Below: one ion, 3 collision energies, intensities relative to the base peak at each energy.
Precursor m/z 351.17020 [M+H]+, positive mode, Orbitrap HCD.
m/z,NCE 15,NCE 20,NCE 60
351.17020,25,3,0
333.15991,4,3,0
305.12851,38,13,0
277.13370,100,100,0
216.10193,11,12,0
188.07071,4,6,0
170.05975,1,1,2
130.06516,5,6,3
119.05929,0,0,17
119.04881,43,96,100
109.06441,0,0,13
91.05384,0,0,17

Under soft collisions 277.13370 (C18H17N2O+) leads; under hard collisions 119.04881 (C8H7O+) leads.
fragments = 305.12851 C19H17N2O2+, 277.13370 C18H17N2O+, 216.10193 C13H14NO2+, 119.04881 C8H7O+, 91.05384 C7H7+
formula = C21H22N2O3
class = Benzene and substituted derivatives / Benzoic acids and derivatives
name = ethyl 3-indol-3-yl-2-[(4-methylphenyl)carbonylamino]propanoate
smiles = CCOC(=O)C(Cc1c[nH]c2ccccc12)NC(=O)c1ccc(C)cc1
